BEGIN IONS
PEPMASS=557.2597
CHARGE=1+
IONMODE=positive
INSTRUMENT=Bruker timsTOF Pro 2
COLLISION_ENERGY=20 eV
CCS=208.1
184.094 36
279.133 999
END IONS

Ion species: [2M+H]+
Formula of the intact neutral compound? C14H18N2O4
Which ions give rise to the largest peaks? 279.133 C14H19N2O4+
